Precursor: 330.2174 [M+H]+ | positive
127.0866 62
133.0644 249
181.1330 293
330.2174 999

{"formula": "C19H27N3O2", "fragments": "181.1330 C10H17N2O+, 133.0644 C9H9O+, 127.0866 C6H11N2O+", "groups": "amide, lactam, tertiary amine, benzene ring, piperidine", "smiles": "CCc1ccccc1C(=O)NC1CCN(C2CCN(C)C2=O)CC1", "instrument": "Orbitrap ID-X", "collision_energy": "NCE 20"}
